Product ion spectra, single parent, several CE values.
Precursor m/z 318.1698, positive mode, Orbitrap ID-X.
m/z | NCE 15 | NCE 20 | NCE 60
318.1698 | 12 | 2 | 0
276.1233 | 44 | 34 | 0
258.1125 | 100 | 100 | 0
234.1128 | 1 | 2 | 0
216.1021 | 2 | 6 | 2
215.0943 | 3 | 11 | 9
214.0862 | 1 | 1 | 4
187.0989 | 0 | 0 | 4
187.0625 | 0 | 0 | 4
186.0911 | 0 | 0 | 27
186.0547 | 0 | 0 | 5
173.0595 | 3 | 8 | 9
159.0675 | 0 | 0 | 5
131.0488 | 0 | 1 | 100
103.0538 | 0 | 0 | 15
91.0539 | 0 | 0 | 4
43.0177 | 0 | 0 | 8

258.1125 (C15H16NO3+) rules the low-energy spectrum, and 131.0488 (C9H7O+) rules the high-energy one.
ADDUCT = [M+H]+
FORMULA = C18H23NO4
SMILES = CC(=O)C1=C(O)C(=O)N(CCCOC(C)C)C1c1ccccc1
NAME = 4-acetyl-3-hydroxy-1-(3-isopropoxypropyl)-5-phenyl-1,5-dihydro-2H-pyrrol-2-one
